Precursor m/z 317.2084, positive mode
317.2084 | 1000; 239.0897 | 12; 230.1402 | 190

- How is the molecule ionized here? [M+H]+
- Formula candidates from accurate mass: C16H24N6O (-0.1 ppm), C18H27F3O (-0.9 ppm), C8H26ClFN10 (-1.0 ppm), C11H24F4N6 (+4.0 ppm), C15H28F4O2 (-4.5 ppm); 9 CHNOPSFCl formulas within 5 ppm
- Which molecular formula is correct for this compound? C16H24N6O
- Parent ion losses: C4H9NO (morpholine) to 230.1402
- Compound: 4-[2-(1-{1H-pyrazolo[3,4-d]pyrimidin-4-yl}piperidin-4-yl)ethyl]morpholine
- Candidate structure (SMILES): c1nc(N2CCC(CCN3CCOCC3)CC2)c2cn[nH]c2n1
- Instrument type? Orbitrap ID-X
- Energy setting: NCE 20%
